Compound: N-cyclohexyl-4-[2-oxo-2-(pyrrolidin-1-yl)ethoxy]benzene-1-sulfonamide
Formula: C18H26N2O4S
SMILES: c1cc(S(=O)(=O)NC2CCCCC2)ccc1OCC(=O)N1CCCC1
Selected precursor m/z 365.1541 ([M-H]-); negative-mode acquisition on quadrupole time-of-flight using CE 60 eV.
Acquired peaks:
Strong [above 30% of base peak] | 92.0264; 108.0214; 119.0511
Medium [5-30%] | 144.0482; 146.0626; 155.9888
Weak [below 5%] | 63.9616; 93.0345; 144.0459
Collision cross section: 193.6
